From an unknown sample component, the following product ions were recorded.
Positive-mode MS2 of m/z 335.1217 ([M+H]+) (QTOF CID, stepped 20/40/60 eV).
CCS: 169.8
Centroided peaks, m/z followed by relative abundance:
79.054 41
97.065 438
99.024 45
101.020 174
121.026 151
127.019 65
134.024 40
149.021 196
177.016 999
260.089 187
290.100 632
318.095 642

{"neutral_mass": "334.1140", "formula": "C14H17F3N2O4", "rdbe": "6", "name": "4-({[5-methyl-2-(trifluoromethyl)furan-3-yl]formamido}methyl)oxane-4-carboxamide", "smiles": "Cc1cc(C(=O)NCC2(C(N)=O)CCOCC2)c(C(F)(F)F)o1"}
